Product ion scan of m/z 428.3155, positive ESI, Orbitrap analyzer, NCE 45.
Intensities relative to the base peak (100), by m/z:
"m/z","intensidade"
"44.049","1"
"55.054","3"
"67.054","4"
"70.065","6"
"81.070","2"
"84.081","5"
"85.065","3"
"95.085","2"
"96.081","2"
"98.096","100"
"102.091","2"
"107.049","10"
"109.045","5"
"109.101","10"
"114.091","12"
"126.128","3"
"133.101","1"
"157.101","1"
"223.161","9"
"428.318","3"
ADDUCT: [M+H]+
NEUTRAL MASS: 427.3086
FORMULA: C27H41NO3
SMILES: CC1=C2CC3C(CC(=O)C4CC(O)CCC43C)C2CCC12OC1CC(C)CNC1C2C
NAME: Peimisine
MAIN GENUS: Fritillaria
